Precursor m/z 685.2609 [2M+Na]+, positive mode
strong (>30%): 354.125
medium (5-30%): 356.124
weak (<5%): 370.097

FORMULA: C17H21N3O2S
INSTRUMENT: Bruker timsTOF Pro 2
COLLISION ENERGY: 20 eV
CCS: 268.1
